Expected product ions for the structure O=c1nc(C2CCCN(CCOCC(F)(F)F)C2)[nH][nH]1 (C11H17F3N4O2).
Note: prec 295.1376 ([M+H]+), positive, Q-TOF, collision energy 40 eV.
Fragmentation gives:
Intense: 295.1368 [C11H18F3N4O2+] 293.1214 196.0955 [C8H13F3NO+] 195.1248 170.0792 [C6H11F3NO+] 156.0636 [C5H9F3NO+] 152.0822 [C7H10N3O+] 140.0824 138.0663 [C6H8N3O+] 127.0367 [C4H6F3O+] 110.0967 [C7H12N+] 96.0809 [C6H10N+] | Moderate: 210.1098 [C9H15F3NO+] 182.0796 [C7H11F3NO+] 167.0930 [C7H11N4O+] 124.0518 112.0508 [C4H6N3O+] 109.0759 98.0349 [C3H4N3O+] 92.0500
